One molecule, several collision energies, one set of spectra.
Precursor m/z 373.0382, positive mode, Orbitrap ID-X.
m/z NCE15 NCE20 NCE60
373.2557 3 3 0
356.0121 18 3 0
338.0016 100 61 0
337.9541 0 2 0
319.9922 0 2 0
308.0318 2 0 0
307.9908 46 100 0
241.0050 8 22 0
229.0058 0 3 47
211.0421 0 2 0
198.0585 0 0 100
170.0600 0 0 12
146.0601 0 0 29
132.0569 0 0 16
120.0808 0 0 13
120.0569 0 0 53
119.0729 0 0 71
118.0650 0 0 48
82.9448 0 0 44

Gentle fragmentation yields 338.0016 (C12H14Cl2NO4S+) as the main ion, while stronger fragmentation makes 198.0585 (C9H12NO2S+) the main ion.
Q: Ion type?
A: [M+NH4]+
Q: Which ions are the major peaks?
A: 356.0121 C12H16Cl2NO5S+; 338.0016 C12H14Cl2NO4S+; 307.9908 C11H12Cl2NO3S+; 198.0585 C9H12NO2S+; 146.0601 C9H8NO+; 120.0808 C8H10N+; 119.0729 C8H9N+; 118.0650 C8H8N+
Q: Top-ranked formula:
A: C12H15Cl2NO5S
Q: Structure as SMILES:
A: CS(=O)(=O)c1ccc(C(O)C(CO)NC(=O)C(Cl)Cl)cc1
Q: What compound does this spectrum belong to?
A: thiamphenicol
